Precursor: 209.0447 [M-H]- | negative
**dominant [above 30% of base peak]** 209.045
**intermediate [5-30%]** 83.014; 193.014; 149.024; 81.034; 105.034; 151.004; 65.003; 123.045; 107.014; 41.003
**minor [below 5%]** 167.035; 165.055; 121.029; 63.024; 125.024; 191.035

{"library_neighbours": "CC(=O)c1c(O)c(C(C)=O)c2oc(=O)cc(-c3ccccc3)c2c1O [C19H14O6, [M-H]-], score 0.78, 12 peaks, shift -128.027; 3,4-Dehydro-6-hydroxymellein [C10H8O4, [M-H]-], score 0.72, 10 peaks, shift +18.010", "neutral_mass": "210.0528", "formula": "C10H10O5", "fragments": "193.014 C9H5O5-, 151.004 C7H3O4-, 149.024 C8H5O3-, 105.034 C7H5O-, 81.034 C5H5O-", "class": "Carbonyl compounds", "np_class": "Polyketides; Phloroglucinols", "smiles": "CC(=O)c1c(O)cc(O)c(C(C)=O)c1O", "name": "2,4-Diacetylphloroglucinol", "reported_from": "Pseudomonas fluorescens, Pseudomonas protegens", "instrument": "Orbitrap ID-X", "collision_energy": "merged NCE 20/45/60"}
